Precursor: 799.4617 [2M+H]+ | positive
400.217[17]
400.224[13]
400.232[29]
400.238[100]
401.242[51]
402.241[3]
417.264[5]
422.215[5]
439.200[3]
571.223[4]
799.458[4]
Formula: C21H29N5O3
Instrument: Bruker timsTOF Pro 2
Collision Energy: 20 eV
